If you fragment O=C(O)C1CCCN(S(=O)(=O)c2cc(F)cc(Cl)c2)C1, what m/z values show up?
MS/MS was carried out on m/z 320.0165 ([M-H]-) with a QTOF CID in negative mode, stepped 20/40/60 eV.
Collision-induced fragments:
# Product m/z	Intensity
276.028	100
192.953	12
320.016	6
128.991	4
207.964	4
212.065	3
144.002	3
CCS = 175.1
